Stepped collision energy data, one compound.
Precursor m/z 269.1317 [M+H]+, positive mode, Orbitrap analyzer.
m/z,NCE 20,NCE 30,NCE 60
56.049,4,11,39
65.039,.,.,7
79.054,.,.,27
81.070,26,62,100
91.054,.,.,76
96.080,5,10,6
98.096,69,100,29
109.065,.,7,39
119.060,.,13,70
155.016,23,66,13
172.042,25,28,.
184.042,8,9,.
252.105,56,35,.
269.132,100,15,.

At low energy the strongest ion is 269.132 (C13H21N2O2S+), but at high energy 81.070 (C6H9+) outgrows it.
Fragments: 252.105 C13H18NO2S+, 172.042 C7H10NO2S+, 155.016 C7H7O2S+, 98.096 C6H12N+, 91.054 C7H7+, 81.070 C6H9+, 79.054 C6H7+, 56.049 C3H6N+
Formula: C13H20N2O2S
Smiles: Cc1ccc(S(=O)(=O)NC2CCCCC2N)cc1
